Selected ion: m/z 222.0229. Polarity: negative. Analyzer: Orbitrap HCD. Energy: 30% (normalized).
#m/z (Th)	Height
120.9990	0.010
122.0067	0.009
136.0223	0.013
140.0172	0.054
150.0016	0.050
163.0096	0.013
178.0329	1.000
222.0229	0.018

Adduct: [M-H]-
Formula: C10H9NO3S
Groups: carboxylic acid; lactam; thioether; benzene ring
Smiles: O=C1CCSc2ccc(C(=O)O)cc2N1
Name: 4-oxo-2,3,4,5-tetrahydro-1,5-benzothiazepine-7-carboxylic acid
